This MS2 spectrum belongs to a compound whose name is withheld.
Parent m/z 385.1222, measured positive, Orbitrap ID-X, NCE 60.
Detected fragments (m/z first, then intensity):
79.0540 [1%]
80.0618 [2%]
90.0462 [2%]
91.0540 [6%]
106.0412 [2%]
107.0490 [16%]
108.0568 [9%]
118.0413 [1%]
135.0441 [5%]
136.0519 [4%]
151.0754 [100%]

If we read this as [M+H]+, the neutral should be 385.1222 - 1.0073 = 384.1149 Da.
76 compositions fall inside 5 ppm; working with C20H20N2O4S (+1.4 ppm; RDBE 12).
Interpretation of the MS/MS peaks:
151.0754 C9H11O2+, loss of C11H10N2O2S
136.0519 C8H8O2+, loss of C12H13N2O2S
135.0441 C8H7O2+, loss of C12H14N2O2S
108.0568 C7H8O+, loss of C13H13N2O3S
107.0490 C7H7O+, loss of C13H14N2O3S; hydroxybenzyl
91.0540 C7H7+, loss of C13H14N2O4S; benzyl/tropylium
Give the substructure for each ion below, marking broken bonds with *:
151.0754 *Cc1ccc(OC)c(OC)c1
136.0519 *c1ccc(OC)c(OC)c1
135.0441 *c1ccc(OC)c(OC)c1
With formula C20H20N2O4S, the structure that explains the spectrum is COc1ccc(CNCc2csc(-c3ccc4c(c3)OCO4)n2)cc1OC.
